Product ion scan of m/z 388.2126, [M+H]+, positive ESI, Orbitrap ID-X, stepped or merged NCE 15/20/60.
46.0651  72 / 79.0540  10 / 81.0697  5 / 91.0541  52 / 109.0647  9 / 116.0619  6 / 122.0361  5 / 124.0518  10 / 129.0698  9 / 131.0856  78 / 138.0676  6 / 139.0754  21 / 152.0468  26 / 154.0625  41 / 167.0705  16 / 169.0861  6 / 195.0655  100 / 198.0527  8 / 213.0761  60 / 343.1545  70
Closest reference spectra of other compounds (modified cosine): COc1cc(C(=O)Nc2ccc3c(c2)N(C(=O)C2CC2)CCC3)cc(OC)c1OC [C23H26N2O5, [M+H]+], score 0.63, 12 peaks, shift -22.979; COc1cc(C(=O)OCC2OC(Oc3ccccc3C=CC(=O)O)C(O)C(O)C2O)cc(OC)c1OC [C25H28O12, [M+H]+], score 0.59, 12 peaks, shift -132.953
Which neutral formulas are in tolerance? C13H31FN5O5P (+1.7 ppm), C22H29NO5 (+1.9 ppm), C20H26FN5O2 (-4.5 ppm); 28 CHNOPSFCl formulas within 5 ppm
Provide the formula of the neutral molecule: C22H29NO5
What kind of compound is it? Benzenoids > Benzene and substituted derivatives > Benzoic acids and derivatives
Can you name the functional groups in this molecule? ester; methoxy; tertiary amine; benzene ring
Proposed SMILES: CCC(COC(=O)c1cc(OC)c(OC)c(OC)c1)(c1ccccc1)N(C)C
